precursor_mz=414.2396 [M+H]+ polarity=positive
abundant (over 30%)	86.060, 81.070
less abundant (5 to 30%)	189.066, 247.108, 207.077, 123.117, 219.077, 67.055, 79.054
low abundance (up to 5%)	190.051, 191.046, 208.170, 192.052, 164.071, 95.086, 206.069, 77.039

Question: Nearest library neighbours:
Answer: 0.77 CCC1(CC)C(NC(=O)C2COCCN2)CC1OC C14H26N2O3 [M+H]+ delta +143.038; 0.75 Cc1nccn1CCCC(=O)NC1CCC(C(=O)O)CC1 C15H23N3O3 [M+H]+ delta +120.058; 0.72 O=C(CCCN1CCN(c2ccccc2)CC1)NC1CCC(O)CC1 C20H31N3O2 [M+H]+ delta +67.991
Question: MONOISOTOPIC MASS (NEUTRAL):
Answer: 413.2315
Question: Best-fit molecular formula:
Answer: C23H31N3O4
Question: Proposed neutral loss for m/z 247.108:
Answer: C10H17NO
Question: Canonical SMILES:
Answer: COc1cc2ncn(CCCC(=O)NC(C)C3CC4CCC3C4)c(=O)c2cc1OC
Question: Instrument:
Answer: Bruker timsTOF Pro 2
Question: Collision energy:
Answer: 60 eV
Question: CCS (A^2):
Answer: 202.9
